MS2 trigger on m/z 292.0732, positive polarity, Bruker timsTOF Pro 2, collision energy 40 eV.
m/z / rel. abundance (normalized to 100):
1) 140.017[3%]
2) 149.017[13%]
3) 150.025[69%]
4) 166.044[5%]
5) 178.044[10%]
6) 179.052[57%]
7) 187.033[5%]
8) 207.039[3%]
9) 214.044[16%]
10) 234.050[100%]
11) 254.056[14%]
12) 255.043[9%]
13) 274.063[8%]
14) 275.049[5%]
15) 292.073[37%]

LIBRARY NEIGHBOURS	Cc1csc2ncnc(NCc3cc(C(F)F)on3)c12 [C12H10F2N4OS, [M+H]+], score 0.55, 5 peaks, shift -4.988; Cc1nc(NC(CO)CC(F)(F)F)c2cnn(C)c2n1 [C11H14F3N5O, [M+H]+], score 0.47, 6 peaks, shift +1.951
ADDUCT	[M+H]+
CANDIDATE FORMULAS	C7H18ClN3O5S (+1.2 ppm), C13H10FN3O4 (+1.3 ppm), C11H12F3N3OS (+2.1 ppm), C10H11F2N3O5 (-2.6 ppm), C11H15FNO5P (-4.3 ppm); 52 CHNOPSFCl formulas within 10 ppm
FORMULA	C11H12F3N3OS
FRAGMENTS	274.063 C11H11F3N3S+, 255.043 C11H9F2N2OS+, 149.017 C7H5N2S+
NEUTRAL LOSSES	H2O (water) to 274.063
SMILES	Cc1csc2ncnc(NCC(C)(O)C(F)(F)F)c12
